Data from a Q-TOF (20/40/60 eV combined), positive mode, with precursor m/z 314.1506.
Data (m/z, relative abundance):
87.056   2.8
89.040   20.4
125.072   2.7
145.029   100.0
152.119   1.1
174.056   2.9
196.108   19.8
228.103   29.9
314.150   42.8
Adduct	[M+H]+
Formula	C17H19N3O3
Smiles	O=C(c1cc2ccccc2o1)N1CCC(N2CCNC2=O)CC1
